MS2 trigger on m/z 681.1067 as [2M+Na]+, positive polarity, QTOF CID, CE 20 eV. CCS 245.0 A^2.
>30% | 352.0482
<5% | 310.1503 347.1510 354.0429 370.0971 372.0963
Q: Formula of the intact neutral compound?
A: C14H11N5O3S
